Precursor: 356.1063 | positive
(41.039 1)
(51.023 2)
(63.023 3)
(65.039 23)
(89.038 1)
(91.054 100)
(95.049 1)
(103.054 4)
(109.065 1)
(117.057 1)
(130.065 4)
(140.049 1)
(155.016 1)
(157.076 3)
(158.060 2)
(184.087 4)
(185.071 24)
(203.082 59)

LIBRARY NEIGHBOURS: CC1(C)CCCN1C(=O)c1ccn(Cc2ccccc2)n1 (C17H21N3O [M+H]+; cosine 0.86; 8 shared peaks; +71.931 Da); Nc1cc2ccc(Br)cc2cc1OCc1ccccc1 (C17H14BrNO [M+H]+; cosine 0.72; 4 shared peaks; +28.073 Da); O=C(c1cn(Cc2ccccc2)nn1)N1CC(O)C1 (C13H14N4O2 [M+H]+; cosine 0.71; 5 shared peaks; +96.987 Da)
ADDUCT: [M+H]+
NEUTRAL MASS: 355.0991
CANDIDATE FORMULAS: C18H17N3O3S (-0.1 ppm), C9H21Cl2F2N5O3 (+0.2 ppm), C11H22F4NO3PS (-1.1 ppm); 48 CHNOPSFCl formulas within 5 ppm
FORMULA: C18H17N3O3S
GROUPS: amide, sulfonamide, benzene ring, pyrazole
SMILES: Cc1ccc(S(=O)(=O)NC(=O)c2ccn(Cc3ccccc3)n2)cc1
INSTRUMENT: Orbitrap ID-X, MSn scans merged into one pseudo-MS2
COLLISION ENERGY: merged NCE 15/20/40/60
